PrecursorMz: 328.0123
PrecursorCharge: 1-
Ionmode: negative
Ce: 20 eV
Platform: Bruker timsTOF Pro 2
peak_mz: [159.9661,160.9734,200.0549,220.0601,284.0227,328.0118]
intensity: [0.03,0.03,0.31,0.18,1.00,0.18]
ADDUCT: [M-H]-
CANDIDATE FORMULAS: C13H12FNO4S2 (+1.2 ppm), C9H17ClN3O2PS2 (+2.3 ppm), C9H11F3N3O3PS (-4.6 ppm), C16H4ClN7 (-6.4 ppm), C18H10Cl2FN (+6.5 ppm); 87 CHNOPSFCl formulas within 10 ppm
FORMULA: C13H12FNO4S2
PRECURSOR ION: C13H11FNO4S2-
NEUTRAL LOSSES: CO2 (carbon dioxide) to 284.0227
SMILES: Cc1ccc(NS(=O)(=O)c2cc(C)c(C(=O)O)s2)c(F)c1
